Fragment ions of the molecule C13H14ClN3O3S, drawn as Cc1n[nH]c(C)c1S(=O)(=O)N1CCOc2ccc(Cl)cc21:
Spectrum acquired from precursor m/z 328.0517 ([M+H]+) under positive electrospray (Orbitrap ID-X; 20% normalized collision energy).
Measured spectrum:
328.051 491 C13H15ClN3O3S+
198.091 34
172.971 126
169.029 689
168.021 198 C8H7ClNO+
161.038 999 C5H9N2O2S+
160.030 20
159.055 21
159.022 22 C5H7N2O2S+
97.076 53 C5H9N2+
96.068 124 C5H8N2+
